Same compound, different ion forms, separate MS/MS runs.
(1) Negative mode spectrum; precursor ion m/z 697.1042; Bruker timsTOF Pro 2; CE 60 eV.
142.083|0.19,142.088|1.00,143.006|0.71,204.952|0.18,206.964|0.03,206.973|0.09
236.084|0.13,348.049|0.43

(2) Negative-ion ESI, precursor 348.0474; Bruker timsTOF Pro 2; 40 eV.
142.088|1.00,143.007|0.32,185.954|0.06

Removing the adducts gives 349.0557 from 697.1042 as [2M-H]-; 349.0547 from 348.0474 as [M-H]-.
What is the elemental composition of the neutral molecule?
C14H17ClFNO4S
Dominant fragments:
from the [2M-H]- precursor, 142.088 C7H12NO2-
Proposed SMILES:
CC1CN(S(=O)(=O)Cc2c(F)cccc2Cl)CCC1C(=O)O
